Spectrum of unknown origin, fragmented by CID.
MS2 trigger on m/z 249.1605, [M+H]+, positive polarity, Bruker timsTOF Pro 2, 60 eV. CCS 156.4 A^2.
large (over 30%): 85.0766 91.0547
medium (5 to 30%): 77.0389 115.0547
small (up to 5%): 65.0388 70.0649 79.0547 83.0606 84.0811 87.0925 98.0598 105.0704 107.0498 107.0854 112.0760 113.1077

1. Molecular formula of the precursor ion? C14H21N2O2+
2. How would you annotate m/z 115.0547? C9H7+
3. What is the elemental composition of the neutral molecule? C14H20N2O2
4. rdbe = 6
5. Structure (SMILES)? c1cccc(OC(C)C(=O)N2CCNCC2)c1C
